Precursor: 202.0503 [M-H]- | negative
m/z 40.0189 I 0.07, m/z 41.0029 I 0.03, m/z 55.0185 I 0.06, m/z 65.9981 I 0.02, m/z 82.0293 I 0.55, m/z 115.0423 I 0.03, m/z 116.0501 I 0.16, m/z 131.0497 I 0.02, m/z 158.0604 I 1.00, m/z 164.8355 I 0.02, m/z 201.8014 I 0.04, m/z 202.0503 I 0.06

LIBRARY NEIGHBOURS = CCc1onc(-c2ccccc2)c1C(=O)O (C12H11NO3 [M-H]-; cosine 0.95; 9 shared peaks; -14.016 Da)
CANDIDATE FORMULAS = C6H10ClN5O (+0.9 ppm), C9H11F2NS (-2.2 ppm), C11H9NO3 (-3.3 ppm); 5 CHNOPSFCl formulas within 5 ppm
FORMULA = C11H9NO3
PRECURSOR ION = C11H8NO3-
NAME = 5-Methyl-3-phenylisoxazole-4-carboxylic acid
SMILES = Cc1onc(-c2ccccc2)c1C(=O)O
INSTRUMENT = Orbitrap ID-X
COLLISION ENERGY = merged NCE 15/20/60
